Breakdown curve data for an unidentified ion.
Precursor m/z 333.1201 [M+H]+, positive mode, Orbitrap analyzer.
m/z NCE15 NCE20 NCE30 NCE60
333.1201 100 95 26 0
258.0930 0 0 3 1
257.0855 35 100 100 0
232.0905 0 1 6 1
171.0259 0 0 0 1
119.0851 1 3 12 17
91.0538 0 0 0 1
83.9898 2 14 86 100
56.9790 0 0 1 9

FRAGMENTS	257.0855 C13H13N4S+; 119.0851 C9H11+
FORMULA	C16H20N4S2
SMILES	CCCSCc1nnc2sc(Cc3ccc(C)c(C)c3)nn12
